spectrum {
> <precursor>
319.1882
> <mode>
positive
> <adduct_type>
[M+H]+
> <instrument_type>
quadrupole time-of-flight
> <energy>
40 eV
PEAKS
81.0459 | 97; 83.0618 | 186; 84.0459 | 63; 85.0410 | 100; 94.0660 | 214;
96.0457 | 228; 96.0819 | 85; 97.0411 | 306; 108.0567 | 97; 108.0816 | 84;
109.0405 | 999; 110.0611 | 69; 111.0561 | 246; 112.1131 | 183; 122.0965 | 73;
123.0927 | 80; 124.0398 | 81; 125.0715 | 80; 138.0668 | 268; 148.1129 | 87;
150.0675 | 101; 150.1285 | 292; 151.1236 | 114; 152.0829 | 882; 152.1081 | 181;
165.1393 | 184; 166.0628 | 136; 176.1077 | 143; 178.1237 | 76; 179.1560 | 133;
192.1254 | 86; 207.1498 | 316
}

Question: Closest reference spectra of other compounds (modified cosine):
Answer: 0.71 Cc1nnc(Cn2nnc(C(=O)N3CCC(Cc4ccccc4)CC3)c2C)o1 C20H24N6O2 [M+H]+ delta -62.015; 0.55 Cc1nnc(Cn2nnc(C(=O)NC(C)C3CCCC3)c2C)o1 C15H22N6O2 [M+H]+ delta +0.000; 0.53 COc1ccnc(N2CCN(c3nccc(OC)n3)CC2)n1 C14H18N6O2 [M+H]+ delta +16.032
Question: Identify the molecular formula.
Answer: C15H22N6O2
Question: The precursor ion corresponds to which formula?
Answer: C15H23N6O2+
Question: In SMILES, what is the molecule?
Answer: Cc1nnc(Cn2nnc(C(=O)N3CCC(C)CC3C)c2C)o1
